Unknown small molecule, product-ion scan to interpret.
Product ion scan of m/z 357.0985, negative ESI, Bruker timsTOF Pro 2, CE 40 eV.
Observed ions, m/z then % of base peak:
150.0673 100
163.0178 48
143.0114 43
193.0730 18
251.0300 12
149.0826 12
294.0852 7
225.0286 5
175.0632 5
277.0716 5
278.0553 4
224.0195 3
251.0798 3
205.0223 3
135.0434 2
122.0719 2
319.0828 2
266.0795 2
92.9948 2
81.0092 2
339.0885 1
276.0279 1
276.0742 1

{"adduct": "[M-H]-", "precursor_ion": "C15H13F4N4O2-", "formula": "C15H14F4N4O2", "smiles": "c1(C(N)=O)[nH]nc(C(C)C)c1NC(=O)c1cc(C(F)(F)F)ccc1F", "name": "4-[2-fluoro-5-(trifluoromethyl)benzamido]-3-(propan-2-yl)-1H-pyrazole-5-carboxamide"}
